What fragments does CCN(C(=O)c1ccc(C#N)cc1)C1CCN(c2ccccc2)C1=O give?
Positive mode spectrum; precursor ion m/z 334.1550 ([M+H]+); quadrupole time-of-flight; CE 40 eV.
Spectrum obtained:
102.0348 37 C7H4N+
106.0658 17 C7H8N+
130.0293 100 C8H4NO+
203.1185 3 C12H15N2O+
